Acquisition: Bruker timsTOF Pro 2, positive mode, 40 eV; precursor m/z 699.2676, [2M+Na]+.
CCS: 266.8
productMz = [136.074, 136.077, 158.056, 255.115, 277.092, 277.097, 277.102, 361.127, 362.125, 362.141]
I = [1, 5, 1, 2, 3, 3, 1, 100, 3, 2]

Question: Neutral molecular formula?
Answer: C18H18N4O3
Question: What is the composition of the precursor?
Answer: C36H36N8NaO6+
Question: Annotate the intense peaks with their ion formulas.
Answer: 361.127 C18H18N4NaO3+, 136.077 C8H10NO+
Question: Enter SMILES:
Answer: COc1ccccc1C(NC(=O)Nc1ccccc1)c1noc(C)n1
